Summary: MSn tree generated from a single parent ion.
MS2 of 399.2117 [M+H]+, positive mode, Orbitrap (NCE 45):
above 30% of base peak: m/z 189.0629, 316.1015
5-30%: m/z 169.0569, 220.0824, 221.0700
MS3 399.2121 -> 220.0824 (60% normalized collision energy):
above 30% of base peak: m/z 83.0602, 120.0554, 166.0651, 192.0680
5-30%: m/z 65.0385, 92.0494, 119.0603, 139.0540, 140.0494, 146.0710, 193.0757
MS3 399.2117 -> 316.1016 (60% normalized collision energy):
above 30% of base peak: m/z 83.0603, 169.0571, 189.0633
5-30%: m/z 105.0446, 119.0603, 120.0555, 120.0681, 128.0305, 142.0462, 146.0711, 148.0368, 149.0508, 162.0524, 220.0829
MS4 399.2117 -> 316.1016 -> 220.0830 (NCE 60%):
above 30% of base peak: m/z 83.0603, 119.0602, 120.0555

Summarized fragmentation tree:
C18H26F3N6O+ -(C3H14FN)-> C15H12F2N5O+
Determine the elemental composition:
C18H25F3N6O
Inferred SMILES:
CCCN(CCC)C(=O)c1cc2n(n1)C(C(F)(F)F)CC(c1cnn(C)c1)N2
